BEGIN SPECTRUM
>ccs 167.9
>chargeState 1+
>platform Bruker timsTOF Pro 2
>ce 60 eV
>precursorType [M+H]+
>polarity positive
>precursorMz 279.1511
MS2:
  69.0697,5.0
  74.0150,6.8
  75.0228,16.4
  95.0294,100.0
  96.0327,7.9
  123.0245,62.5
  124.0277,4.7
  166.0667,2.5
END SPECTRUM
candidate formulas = C12H20F2N2O3 (-1.3 ppm), C15H19FN2O2 (+2.8 ppm), C13H24FO3P (-3.2 ppm), C10H19F5N2O (+7.4 ppm); 14 CHNOPSFCl formulas within 10 ppm
formula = C15H19FN2O2
precursor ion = C15H20FN2O2+
fragments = 123.0245 C7H4FO+; 95.0294 C6H4F+; 75.0228 C6H3+
smiles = C=CC(C)(C)C(=O)NCCNC(=O)c1ccc(F)cc1
